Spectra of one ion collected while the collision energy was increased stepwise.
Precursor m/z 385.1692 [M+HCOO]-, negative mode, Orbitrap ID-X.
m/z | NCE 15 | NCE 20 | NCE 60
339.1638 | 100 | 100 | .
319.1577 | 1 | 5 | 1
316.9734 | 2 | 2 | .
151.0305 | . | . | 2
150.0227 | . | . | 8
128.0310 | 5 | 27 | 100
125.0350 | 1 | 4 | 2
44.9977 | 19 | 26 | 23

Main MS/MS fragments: 339.1638 C16H21F2N4O2-
Assigned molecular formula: C16H22F2N4O2
Putative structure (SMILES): CN(C)C(=O)N1CCC(CNC(=O)Nc2c(F)cccc2F)CC1
